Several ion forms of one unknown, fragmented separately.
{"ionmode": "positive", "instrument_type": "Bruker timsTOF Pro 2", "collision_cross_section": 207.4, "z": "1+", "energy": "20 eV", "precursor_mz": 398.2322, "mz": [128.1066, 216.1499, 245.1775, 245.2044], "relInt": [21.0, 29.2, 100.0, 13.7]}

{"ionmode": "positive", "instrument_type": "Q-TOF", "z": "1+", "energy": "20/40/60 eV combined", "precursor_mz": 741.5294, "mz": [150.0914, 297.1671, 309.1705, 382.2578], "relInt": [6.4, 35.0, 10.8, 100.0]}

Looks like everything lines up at 359.2690 from 398.2322 as [M+K]+, 359.2701 from 741.5294 as [2M+Na]+ neutral.
1. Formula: C20H33N5O
2. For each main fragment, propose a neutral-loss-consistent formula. from the [M+K]+ precursor, 245.1775 C14H21N4+; 216.1499 C13H18N3+; 128.1066 C7H14NO+
3. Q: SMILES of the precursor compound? C1CCN(c2ccnc(C3CCN(CC(O)CN(C)C4CC4)CC3)n2)C1
